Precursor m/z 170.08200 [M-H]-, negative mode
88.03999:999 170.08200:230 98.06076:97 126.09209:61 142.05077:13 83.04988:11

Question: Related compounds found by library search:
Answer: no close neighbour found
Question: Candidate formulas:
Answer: C8H13NO3 (-1.6 ppm)
Question: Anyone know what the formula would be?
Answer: C8H13NO3
Question: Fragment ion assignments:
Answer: 126.09209 C7H12NO-; 98.06076 C5H8NO-; 88.03999 C3H6NO2-
Question: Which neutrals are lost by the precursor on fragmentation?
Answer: CO2 (carbon dioxide) to 126.09209
Question: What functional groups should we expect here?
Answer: carboxylic acid, amide
Question: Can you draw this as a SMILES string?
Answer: CC(NC(=O)C1CCC1)C(=O)O
Question: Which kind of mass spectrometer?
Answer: Orbitrap ID-X
Question: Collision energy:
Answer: NCE 30%
